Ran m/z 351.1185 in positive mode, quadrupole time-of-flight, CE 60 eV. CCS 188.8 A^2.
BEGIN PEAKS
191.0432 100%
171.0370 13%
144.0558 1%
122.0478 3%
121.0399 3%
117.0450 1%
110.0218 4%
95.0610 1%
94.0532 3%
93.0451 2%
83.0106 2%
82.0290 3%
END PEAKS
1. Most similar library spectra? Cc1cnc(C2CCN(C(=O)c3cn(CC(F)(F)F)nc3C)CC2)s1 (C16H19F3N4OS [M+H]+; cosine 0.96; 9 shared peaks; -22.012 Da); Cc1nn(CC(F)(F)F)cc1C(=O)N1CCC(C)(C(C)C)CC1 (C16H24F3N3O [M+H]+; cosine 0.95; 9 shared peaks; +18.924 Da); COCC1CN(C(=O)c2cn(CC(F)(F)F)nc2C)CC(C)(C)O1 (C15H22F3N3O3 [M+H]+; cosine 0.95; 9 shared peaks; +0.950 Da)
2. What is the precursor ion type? [M+H]+
3. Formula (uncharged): C15H13F3N6O
4. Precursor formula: C15H14F3N6O+
5. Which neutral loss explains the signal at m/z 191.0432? C8H8N4
6. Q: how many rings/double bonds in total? 11
7. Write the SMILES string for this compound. Cc1nn(CC(F)(F)F)cc1C(=O)Nc1cccc(-c2nnc[nH]2)c1
